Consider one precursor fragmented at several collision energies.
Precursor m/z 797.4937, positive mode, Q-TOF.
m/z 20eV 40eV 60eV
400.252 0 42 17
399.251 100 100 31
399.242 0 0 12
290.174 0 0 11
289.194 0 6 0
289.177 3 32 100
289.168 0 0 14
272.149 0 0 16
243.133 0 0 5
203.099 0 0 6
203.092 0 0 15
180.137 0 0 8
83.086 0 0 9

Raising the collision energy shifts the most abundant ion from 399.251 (C21H31N6O2+) to 289.177 (C14H21N6O+).
- How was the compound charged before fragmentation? [2M+H]+
- Product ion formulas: 399.251 C21H31N6O2+; 289.177 C14H21N6O+; 289.168 C15H21N4O2+; 272.149 C14H18N5O+; 203.092 C10H11N4O+
- What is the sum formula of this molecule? C21H30N6O2
- Name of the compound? N-(1-cyclohexanecarbonylpyrrolidin-3-yl)-1',3',5'-trimethyl-1H,1'H-[3,4'-bipyrazole]-5-carboxamide
- Predicted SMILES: Cc1nn(C)c(C)c1-c1cc(C(=O)NC2CCN(C(=O)C3CCCCC3)C2)[nH]n1
